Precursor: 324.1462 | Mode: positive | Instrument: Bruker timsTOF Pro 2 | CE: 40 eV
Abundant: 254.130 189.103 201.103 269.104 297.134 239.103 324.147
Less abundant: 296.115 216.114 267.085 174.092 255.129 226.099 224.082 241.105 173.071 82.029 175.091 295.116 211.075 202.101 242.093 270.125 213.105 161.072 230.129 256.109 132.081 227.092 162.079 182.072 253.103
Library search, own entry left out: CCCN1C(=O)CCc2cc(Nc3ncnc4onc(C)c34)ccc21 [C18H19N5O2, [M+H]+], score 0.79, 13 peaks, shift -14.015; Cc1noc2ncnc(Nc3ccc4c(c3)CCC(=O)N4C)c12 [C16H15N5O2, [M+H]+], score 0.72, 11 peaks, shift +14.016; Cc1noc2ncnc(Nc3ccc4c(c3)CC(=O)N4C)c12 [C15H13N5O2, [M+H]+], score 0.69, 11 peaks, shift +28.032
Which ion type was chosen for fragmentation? [M+H]+
Candidate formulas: C11H23Cl2N7 (-0.9 ppm), C17H17N5O2 (+2.2 ppm), C13H22FNO7 (+2.8 ppm), C17H25NOS2 (+3.6 ppm), C12H23FN3O4P (-6.5 ppm); 35 CHNOPSFCl formulas within 10 ppm
So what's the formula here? C17H17N5O2
Structure, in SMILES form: CCN1C(=O)CCc2cc(Nc3ncnc4onc(C)c34)ccc21
